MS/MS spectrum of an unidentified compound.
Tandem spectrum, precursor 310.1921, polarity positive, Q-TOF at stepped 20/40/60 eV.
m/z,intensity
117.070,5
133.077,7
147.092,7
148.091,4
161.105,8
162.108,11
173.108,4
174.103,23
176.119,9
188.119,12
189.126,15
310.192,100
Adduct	[M+H]+
Precursor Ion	C19H24N3O+
Formula	C19H23N3O
Smiles	Cc1cc(N2CCOCC2Cc2ccccc2)nc(C2CC2)n1
